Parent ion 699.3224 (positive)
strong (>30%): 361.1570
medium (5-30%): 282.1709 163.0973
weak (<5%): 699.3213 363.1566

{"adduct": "[2M+Na]+", "formula": "C17H26N2O3S", "instrument": "Bruker timsTOF Pro 2", "collision_energy": "stepped 20/40/60 eV", "ccs": "257.7"}
